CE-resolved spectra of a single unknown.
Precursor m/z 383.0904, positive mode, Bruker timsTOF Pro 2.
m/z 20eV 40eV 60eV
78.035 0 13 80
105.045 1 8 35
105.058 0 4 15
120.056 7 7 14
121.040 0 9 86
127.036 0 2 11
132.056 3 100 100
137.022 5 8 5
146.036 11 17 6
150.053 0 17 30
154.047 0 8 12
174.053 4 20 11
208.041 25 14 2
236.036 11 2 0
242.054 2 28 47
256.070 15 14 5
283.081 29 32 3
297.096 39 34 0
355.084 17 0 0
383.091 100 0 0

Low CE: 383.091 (C15H14F3N6OS+) most intense. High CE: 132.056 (C7H6N3+) most intense.
{"adduct": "[M+H]+", "fragments": "297.096 C13H12F3N4O+, 283.081 C12H10F3N4O+, 256.070 C11H9F3N3O+, 242.054 C10H7F3N3O+, 150.053 C6H7F3N+, 146.036 C7H4N3O+, 132.056 C7H6N3+, 120.056 C6H6N3+", "formula": "C15H13F3N6OS", "smiles": "FC(F)(F)C1(c2nc(-c3cccnc3)no2)CCN(Cc2cnns2)C1"}
